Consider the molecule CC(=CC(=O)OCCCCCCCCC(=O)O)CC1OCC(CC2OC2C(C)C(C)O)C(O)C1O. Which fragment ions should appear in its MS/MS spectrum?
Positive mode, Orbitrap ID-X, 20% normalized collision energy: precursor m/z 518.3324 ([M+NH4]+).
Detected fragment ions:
97.0645 16 C6H9O+
111.0437 24 C6H7O2+
133.0646 15 C9H9O+
155.1062 16 C9H15O2+
167.1064 27 C10H15O2+
179.0698 21 C10H11O3+
185.1169 28 C10H17O3+
209.1171 19 C12H17O3+
239.0908 21 C12H15O5+
253.1066 46 C13H17O5+
255.1372 14
265.1427 74 C15H21O4+
273.1480 41 C17H21O3+
291.1590 100 C17H23O4+
309.1695 91 C17H25O5+
327.1800 69 C17H27O6+
